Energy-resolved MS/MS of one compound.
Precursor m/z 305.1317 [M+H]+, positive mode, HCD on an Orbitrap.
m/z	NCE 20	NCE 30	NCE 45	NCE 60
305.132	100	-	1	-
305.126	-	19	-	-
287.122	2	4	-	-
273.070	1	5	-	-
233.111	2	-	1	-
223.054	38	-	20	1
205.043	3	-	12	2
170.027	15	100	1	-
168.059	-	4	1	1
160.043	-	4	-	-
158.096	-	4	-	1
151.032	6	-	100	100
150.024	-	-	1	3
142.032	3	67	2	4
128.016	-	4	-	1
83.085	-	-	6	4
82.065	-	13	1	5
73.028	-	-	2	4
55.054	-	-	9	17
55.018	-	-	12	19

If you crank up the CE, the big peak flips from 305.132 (C16H21N2O2S+) to 151.032 (C7H7N2S+).
Q: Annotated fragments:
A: 223.054 C10H11N2O2S+, 205.043 C10H9N2OS+, 151.032 C7H7N2S+, 55.054 C4H7+, 55.018 C3H3O+
Q: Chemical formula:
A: C16H20N2O2S
Q: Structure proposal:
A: O=C(O)CCSc1nc2ccccc2n1C1CCCCC1
